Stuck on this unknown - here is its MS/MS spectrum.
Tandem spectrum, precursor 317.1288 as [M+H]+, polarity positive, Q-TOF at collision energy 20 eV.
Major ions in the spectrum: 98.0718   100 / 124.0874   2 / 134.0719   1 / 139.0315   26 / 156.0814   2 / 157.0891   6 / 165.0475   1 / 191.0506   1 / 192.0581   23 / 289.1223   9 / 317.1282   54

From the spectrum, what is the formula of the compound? C15H17ClN6. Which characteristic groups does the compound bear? benzene ring, aryl chloride. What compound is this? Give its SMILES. Cc1nc(C)n(Cc2cn(Cc3ccc(Cl)cc3C)nn2)n1.
